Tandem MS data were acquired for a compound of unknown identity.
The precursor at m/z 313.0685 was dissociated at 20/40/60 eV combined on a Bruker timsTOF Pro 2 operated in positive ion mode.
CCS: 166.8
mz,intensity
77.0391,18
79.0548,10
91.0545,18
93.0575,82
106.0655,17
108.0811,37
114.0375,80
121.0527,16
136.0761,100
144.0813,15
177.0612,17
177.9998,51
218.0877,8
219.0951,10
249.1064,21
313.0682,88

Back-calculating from [M+H]+, 313.0685 - 1.0073 yields a neutral mass of 312.0612 Da.
75 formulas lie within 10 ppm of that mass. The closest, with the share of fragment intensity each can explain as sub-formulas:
C8H11F3N6O2S -1.3 ppm, 92%
C11H10F2N6OS +2.4 ppm, 92%
C9H15F2N4O2PS -2.9 ppm, 94%
C13H16N2O3S2 +3.2 ppm, 98%
Top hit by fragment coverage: C13H16N2O3S2 [+3.2 ppm, RDBE 7]
My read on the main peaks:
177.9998 C5H8NO2S2+, loss of C8H9NO
136.0761 C8H10NO+, loss of C5H7NO2S2
121.0527 C7H7NO+, loss of C6H10NO2S2
114.0375 C5H8NS+, loss of C8H9NO3S
108.0811 C7H10N+, loss of C6H7NO3S2
106.0655 C7H8N+, loss of C6H9NO3S2
93.0575 C6H7N+, loss of C7H10NO3S2
91.0545 C7H7+, loss of C6H10N2O3S2
77.0391 C6H5+, loss of C7H12N2O3S2; phenyl
Interpreted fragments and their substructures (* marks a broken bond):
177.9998 *S(=O)(=O)c1sc(C)nc1C
136.0761 *Nc1ccc(C)cc1OC
114.0375 *c1sc(C)nc1C
108.0811 *Nc1ccc(C)cc1*
The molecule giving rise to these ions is COc1cc(C)ccc1NS(=O)(=O)c1sc(C)nc1C (C13H16N2O3S2).
